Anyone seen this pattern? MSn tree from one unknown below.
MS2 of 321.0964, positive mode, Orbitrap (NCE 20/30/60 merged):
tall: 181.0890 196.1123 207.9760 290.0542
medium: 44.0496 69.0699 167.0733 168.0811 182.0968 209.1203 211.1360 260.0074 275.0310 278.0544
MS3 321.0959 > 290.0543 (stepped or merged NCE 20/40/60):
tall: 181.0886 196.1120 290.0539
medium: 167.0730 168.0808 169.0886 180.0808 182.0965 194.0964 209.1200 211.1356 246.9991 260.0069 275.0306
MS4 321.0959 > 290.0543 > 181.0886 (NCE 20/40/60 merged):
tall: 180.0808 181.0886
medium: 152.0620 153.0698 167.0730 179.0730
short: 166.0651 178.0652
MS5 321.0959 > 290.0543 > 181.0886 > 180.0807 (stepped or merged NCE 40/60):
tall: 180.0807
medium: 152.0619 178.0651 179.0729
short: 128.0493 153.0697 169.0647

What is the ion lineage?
C16H22BrN2+ -(CH5N)-> C15H17BrN+ -(C2H6Br)-> C13H11N+ -(H)-> C13H10N+
Adduct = [M+H]+
Formula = C16H21BrN2
Smiles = C=CC(C)(C)c1[nH]c2cc(Br)ccc2c1CCNC
Name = desformylflustrabromine
Main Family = Flustridae
